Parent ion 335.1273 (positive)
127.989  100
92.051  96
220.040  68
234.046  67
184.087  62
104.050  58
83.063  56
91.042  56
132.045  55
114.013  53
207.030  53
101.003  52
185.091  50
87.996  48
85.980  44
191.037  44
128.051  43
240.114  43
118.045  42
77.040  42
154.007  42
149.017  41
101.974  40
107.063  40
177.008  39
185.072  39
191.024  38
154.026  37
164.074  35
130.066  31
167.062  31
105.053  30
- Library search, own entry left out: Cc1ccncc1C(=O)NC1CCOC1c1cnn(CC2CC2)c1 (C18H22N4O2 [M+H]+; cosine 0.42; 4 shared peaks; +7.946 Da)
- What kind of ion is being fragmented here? [M+H]+
- Neutral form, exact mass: 334.1197
- Candidate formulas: C16H19ClN4O2 (+1.1 ppm), C11H24F2N2O3S2 (+1.1 ppm), C9H21F2N4O5P (-5.2 ppm); 76 CHNOPSFCl formulas within 10 ppm
- Elemental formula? C16H19ClN4O2
- Which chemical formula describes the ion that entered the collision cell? C16H20ClN4O2+
- Exercise: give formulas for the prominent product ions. 234.046 C11H9ClN3O+; 184.087 C11H10N3+; 92.051 C6H6N+
- Key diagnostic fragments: 77.040 = phenyl
- Translate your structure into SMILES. O=c1c(Cl)c(N2CCN(CCO)CC2)cnn1-c1ccccc1
- Instrument: Bruker timsTOF Pro 2
- CE: 60 eV
- Collision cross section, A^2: 177.9
